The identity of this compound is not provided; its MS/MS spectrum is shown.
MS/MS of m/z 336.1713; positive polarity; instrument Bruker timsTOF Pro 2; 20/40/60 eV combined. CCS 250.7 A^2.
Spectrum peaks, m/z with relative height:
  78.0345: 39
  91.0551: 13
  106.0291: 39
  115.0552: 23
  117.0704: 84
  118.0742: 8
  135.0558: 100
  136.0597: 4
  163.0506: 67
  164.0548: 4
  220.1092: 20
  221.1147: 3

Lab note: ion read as [M+H]+, so M = 336.1713 - 1.0073 = 335.1640 Da.
Formula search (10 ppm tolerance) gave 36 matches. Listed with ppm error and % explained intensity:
C17H22FN3O3 -1.5 ppm, 89%
C11H23FN7O2P +1.6 ppm, 81%
C20H21N3O2 +1.9 ppm, 89%
C17H25N3O2S -8.1 ppm, 89%
Tied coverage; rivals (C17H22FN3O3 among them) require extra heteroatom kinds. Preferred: C20H21N3O2, +1.9 ppm, RDBE 12.
Interpreting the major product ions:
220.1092 C11H14N3O2+, loss of C9H8
163.0506 C8H7N2O2+, loss of C12H15N
135.0558 C7H7N2O+, loss of C13H15NO
117.0704 C9H9+, loss of C11H13N3O2
115.0552 C9H7+, loss of C11H15N3O2
106.0291 C6H4NO+, loss of C14H18N2O
78.0345 C5H4N+, loss of C15H18N2O2
Formula C20H21N3O2 - structure c1cccc(C(=O)NCC(=O)N(C2CC2)C2CCc3ccccc32)n1.
Some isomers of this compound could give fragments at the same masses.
